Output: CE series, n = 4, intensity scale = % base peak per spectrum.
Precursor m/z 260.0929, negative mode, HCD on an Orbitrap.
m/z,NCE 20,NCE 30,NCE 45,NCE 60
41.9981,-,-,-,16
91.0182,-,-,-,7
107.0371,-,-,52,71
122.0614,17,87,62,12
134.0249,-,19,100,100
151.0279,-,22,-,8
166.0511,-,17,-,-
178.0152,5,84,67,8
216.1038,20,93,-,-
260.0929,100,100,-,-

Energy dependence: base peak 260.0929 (C14H14NO4-) at low CE -> 134.0249 (C7H4NO2-) at high CE.
Ion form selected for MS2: [M-H]-. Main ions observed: 216.1038 C13H14NO2-, 178.0152 C8H4NO4-, 166.0511 C8H8NO3-, 151.0279 C7H5NO3-, 134.0249 C7H4NO2-, 122.0614 C7H8NO-, 107.0371 C6H5NO-, 41.9981 CNO-. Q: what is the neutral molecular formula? C14H15NO4. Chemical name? 4-(cyclopent-3-ene-1-amido)-2-methoxybenzoic acid. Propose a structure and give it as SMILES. COc1cc(NC(=O)C2CC=CC2)ccc1C(=O)O.
